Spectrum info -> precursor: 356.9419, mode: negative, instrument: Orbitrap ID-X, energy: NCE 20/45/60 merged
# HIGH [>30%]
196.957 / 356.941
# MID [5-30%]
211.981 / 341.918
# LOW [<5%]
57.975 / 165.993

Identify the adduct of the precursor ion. [M-H]-. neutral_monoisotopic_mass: 357.9501. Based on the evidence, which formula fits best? C14H9Cl3N2OS. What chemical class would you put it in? Organic oxygen compounds > Organooxygen compounds > Ethers. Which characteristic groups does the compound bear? thioether; benzene ring; imidazole; aryl chloride. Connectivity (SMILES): CSc1nc2cc(Oc3cccc(Cl)c3Cl)c(Cl)cc2[nH]1. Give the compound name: Triclabendazole.
